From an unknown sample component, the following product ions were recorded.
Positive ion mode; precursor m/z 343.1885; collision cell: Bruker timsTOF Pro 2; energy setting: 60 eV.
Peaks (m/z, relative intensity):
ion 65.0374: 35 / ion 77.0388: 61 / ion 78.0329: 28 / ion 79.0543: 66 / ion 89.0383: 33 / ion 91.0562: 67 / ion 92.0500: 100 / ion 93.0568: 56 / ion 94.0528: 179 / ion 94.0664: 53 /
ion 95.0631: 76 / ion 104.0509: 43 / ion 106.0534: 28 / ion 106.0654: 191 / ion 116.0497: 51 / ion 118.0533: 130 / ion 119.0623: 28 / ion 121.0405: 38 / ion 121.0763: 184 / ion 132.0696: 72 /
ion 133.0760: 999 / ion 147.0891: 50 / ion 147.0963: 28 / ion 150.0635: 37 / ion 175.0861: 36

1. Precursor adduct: [M+H]+
2. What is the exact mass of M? 342.1804
3. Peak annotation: 133.0760 C8H9N2+; 121.0763 C7H9N2+; 106.0654 C7H8N+
4. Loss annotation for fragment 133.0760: C9H14N4O2
5. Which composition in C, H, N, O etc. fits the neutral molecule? C17H22N6O2
6. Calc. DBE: 10
7. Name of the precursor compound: 6-methyl-N-{[(2S,3R)-1-methyl-2-(1-methyl-1H-pyrazol-4-yl)-6-oxopiperidin-3-yl]methyl}pyridazine-4-carboxamide
8. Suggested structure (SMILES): Cc1cc(C(=O)NCC2CCC(=O)N(C)C2c2cnn(C)c2)cnn1
